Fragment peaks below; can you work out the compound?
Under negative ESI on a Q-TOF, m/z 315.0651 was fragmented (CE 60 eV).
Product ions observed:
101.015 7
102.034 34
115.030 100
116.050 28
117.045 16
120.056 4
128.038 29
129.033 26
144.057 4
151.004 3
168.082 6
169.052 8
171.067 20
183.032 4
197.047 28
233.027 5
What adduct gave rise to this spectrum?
[M-H]-
What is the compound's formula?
C15H13ClN4O2
Top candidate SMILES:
Cc1nc(-c2ccc(NC(=O)c3ccoc3C)cc2Cl)n[nH]1
